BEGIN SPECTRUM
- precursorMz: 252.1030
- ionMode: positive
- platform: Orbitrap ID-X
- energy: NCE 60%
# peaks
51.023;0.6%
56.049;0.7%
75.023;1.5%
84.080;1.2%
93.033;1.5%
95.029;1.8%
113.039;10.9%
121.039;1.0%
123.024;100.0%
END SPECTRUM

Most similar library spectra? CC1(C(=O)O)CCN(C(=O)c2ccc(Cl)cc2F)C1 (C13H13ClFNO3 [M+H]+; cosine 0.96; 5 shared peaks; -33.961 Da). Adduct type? [M+H]+. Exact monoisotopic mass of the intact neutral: 251.0958. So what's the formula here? C13H14FNO3. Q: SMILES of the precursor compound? O=C(O)C1CCCN(C(=O)c2ccccc2F)C1.
